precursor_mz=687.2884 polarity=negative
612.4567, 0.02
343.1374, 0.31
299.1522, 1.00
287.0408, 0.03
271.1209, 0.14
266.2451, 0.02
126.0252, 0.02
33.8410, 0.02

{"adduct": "[2M-H]-", "neutral_mass": "344.1485", "formula": "C17H20N4O4", "rdbe": "10", "smiles": "CCn1c(C2CCN(C(=O)c3ccc(C(=O)O)cc3)CC2)n[nH]c1=O", "instrument": "Bruker timsTOF Pro 2", "collision_energy": "60 eV", "ccs": "265.3"}
